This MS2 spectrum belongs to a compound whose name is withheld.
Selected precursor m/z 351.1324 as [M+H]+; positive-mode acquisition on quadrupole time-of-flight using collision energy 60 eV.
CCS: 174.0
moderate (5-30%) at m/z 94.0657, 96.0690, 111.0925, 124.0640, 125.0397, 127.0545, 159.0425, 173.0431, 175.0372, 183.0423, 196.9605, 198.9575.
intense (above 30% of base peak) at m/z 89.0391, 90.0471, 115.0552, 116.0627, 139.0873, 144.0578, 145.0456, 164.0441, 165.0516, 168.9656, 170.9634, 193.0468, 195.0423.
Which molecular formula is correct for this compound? C18H17F3N2O2
Assigned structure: Cc1ccn(C)c(=O)c1NC(=O)C1CC1c1ccccc1C(F)(F)F
Title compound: N-(1,4-dimethyl-2-oxo-1,2-dihydropyridin-3-yl)-2-[2-(trifluoromethyl)phenyl]cyclopropane-1-carboxamide
